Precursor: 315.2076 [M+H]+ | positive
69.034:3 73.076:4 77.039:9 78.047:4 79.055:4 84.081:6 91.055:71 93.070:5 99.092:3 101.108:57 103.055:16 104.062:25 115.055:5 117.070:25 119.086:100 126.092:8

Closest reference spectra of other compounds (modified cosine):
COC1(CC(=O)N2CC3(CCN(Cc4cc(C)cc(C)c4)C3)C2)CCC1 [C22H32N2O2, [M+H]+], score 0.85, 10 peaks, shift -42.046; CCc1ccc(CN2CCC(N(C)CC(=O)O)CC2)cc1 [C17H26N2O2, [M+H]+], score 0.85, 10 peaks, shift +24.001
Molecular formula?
C19H26N2O2
Telltale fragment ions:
91.055 = benzyl/tropylium, 77.039 = phenyl
Structure, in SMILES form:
CCc1ccc(CC(=O)N2CCCN(C(=O)C3CC3)CC2)cc1
Instrument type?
Bruker timsTOF Pro 2
Which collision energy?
60 eV
Collision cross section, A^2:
175.6
